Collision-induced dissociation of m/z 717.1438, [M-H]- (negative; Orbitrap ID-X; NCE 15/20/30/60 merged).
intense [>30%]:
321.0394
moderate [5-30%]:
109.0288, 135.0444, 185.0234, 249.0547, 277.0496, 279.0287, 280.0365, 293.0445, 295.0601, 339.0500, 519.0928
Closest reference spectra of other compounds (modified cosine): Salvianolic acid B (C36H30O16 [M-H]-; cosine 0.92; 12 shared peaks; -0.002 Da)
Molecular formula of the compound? C36H30O16
Annotate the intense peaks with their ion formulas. 519.0928 C27H19O11-; 339.0500 C18H11O7-; 321.0394 C18H9O6-; 185.0234 C11H5O3-; 109.0288 C6H5O2-
Compound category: Stilbenes
Annotated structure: O=C(C=Cc1ccc(O)c(O)c1C(=Cc1ccc(O)c(O)c1)C(=O)OC(Cc1ccc(O)c(O)c1)C(=O)O)OC(Cc1ccc(O)c(O)c1)C(=O)O
Molecule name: Salvianolic acid E
The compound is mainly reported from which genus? Salvia
